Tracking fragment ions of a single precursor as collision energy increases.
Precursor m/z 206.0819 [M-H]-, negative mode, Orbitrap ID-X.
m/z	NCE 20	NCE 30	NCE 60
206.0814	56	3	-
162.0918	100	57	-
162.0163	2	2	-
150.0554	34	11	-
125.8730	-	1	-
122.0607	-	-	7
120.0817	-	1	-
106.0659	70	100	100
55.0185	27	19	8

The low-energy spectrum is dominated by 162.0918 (C10H12NO-), the high-energy spectrum by 106.0659 (C7H8N-).
FRAGMENTS	162.0918 C10H12NO-; 150.0554 C8H8NO2-; 106.0659 C7H8N-; 55.0185 C3H3O-
FORMULA	C11H13NO3
SMILES	CCC(=O)Nc1ccc(C)cc1C(=O)O
